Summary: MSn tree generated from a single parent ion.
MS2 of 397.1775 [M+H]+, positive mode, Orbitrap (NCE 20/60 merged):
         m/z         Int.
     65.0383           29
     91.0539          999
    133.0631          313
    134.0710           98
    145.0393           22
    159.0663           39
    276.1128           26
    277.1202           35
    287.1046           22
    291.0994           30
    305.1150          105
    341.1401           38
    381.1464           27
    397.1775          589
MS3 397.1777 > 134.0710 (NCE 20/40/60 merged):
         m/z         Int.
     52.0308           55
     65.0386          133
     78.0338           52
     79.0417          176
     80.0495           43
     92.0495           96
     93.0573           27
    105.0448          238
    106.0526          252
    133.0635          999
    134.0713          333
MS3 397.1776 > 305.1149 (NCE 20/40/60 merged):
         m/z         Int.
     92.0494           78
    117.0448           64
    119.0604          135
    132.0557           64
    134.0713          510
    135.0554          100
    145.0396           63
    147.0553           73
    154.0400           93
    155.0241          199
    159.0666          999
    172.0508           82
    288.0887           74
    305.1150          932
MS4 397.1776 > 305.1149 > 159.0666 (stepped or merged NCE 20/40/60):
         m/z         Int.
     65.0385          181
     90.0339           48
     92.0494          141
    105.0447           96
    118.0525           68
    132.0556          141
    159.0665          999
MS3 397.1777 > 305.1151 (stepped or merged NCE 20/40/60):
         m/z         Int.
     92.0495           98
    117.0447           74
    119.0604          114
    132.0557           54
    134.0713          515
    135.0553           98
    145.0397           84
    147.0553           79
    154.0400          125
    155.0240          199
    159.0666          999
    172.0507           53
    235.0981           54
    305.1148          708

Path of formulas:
C23H21N6O+ -(C16H13N3O)-> C7H8N3+
C23H21N6O+ -(C7H8)-> C16H13N6O+
C23H21N6O+ -(C7H8)-> C16H13N6O+
Write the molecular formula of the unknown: C23H20N6O. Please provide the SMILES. n1c(-n2c(N)nc3ccccc32)nc(NCc2ccccc2)c2cccc(OC)c12.
